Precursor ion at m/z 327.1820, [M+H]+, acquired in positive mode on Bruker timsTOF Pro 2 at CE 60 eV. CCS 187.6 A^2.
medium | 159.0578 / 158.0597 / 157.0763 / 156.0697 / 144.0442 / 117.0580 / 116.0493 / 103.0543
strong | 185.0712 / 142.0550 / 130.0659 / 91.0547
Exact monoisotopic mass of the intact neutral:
326.1743
Which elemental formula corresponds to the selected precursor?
C18H23N4O2+
Main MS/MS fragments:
185.0712 C11H9N2O+; 159.0578 C9H7N2O+; 157.0763 C10H9N2+; 156.0697 C10H8N2+; 142.0550 C9H6N2+; 117.0580 C8H7N+; 116.0493 C8H6N+; 91.0547 C7H7+
What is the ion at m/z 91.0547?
C7H7+
Going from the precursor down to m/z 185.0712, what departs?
C7H14N2O
Determine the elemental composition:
C18H22N4O2
What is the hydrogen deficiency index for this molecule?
10
Groups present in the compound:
amide; lactam; benzene ring; pyrazole
Assigned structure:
Cc1ccccc1-n1cc(C(=O)NC2CCC(=O)NC2(C)C)cn1
